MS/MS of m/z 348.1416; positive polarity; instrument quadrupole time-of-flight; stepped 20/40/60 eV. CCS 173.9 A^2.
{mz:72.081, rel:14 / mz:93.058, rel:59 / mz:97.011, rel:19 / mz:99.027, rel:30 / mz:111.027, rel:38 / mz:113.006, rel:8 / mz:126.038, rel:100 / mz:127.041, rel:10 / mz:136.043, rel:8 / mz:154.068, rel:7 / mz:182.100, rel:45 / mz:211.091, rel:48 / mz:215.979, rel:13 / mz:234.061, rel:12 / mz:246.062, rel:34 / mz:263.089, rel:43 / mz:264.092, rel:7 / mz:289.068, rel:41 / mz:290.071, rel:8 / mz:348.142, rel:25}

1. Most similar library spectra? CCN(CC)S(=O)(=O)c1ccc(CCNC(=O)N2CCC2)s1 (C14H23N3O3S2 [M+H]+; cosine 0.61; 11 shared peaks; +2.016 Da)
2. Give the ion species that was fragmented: [M+H]+
3. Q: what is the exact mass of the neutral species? 347.1337
4. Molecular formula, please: C14H25N3O3S2
5. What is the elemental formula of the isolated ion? C14H26N3O3S2+
6. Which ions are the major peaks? 289.068 C11H17N2O3S2+; 263.089 C10H19N2O2S2+; 246.062 C10H16NO2S2+; 211.091 C10H15N2OS+; 126.038 C6H8NS+; 111.027 C6H7S+; 99.027 C5H7S+; 97.011 C5H5S+
7. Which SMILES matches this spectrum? CCN(CC)S(=O)(=O)c1ccc(CCNC(=O)NC(C)C)s1
